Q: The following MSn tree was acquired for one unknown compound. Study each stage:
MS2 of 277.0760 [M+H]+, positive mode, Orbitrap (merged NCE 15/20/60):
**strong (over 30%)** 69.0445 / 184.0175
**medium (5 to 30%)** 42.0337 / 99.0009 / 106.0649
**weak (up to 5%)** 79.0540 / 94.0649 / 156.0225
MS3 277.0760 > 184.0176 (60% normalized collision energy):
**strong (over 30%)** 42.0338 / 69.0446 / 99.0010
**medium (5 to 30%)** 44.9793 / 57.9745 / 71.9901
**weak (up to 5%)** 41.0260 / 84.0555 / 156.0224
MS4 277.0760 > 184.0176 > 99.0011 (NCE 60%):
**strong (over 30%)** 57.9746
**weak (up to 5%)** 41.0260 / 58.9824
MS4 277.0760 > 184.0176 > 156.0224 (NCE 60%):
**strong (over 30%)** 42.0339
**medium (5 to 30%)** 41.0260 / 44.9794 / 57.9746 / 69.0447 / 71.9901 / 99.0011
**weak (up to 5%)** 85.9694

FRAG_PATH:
C12H13N4O2S+ -(C6H7N)-> C6H6N3O2S+ -(CO)-> C5H6N3OS+
Molecular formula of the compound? C12H12N4O2S. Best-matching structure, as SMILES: c1cccc(NC(=O)CSc2nc(=O)c(C)n[nH]2)c1.
